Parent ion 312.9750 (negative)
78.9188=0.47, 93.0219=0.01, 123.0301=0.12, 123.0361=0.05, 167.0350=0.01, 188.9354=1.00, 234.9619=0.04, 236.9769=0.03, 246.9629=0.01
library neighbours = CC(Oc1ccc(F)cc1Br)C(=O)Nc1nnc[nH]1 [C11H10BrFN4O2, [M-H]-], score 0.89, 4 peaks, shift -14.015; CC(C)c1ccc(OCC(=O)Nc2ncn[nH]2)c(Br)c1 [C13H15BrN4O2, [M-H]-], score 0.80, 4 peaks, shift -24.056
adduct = [M-H]-
formula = C10H8BrFN4O2
smiles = O=C(COc1ccc(Br)cc1F)Nc1nnc[nH]1
instrument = Bruker timsTOF Pro 2
collision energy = 40 eV
ccs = 158.7
